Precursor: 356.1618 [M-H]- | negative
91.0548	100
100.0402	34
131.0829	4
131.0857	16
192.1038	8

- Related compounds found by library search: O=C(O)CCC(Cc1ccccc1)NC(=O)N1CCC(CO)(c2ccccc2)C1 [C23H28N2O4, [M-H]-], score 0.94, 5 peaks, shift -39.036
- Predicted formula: C19H23N3O4
- Give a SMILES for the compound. Cc1cc(=O)n(C)cc1NC(=O)NC(CCC(=O)O)Cc1ccccc1
- Which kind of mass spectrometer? Bruker timsTOF Pro 2
- Collision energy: 60 eV
- Collision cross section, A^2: 190.0
